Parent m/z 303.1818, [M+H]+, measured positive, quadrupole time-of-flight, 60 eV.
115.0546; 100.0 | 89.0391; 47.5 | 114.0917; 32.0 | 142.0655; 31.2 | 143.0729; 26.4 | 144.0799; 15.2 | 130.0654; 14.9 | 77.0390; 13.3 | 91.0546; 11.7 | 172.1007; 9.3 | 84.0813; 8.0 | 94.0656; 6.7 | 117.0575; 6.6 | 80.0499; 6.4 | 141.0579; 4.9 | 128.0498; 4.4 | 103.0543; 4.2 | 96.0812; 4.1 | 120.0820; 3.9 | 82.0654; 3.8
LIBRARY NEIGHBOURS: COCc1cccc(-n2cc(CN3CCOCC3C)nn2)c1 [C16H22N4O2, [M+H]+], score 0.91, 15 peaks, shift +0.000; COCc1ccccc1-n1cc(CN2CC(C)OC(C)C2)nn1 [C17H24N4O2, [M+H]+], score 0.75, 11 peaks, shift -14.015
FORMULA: C16H22N4O2
FRAGMENTS: 114.0917 C6H12NO+; 103.0543 C8H7+; 94.0656 C6H8N+; 91.0546 C7H7+; 89.0391 C7H5+; 84.0813 C5H10N+; 80.0499 C5H6N+; 77.0390 C6H5+
GROUPS: alcohol; methoxy; tertiary amine; benzene ring; piperidine
SMILES: C1CC(O)CCN1Cc1cn(-c2cccc(COC)c2)nn1
